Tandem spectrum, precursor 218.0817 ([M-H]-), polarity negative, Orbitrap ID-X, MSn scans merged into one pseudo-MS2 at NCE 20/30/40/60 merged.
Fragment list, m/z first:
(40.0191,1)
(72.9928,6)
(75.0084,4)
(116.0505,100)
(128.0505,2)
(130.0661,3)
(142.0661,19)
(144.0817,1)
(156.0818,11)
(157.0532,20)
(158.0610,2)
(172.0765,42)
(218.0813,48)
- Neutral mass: 219.0895
- Ion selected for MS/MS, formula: C12H12NO3-
- What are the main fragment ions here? 172.0765 C11H10NO-; 157.0532 C10H7NO-; 116.0505 C8H6N-
- Assignment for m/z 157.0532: C10H7NO-
- Which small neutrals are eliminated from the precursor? CH2O2 (formic acid (or H2O + CO)) to 172.0765
- Elemental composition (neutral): C12H13NO3
- In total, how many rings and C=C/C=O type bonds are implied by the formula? 7
- State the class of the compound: Organoheterocyclic compounds > Indoles and derivatives > Indoles
- Functional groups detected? carboxylic acid, alcohol, benzene ring, indole
- Assigned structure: CC(c1c[nH]c2ccccc12)C(O)C(=O)O
- Which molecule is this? 2-hydroxy-3-(1H-indol-3-yl)butanoic acid
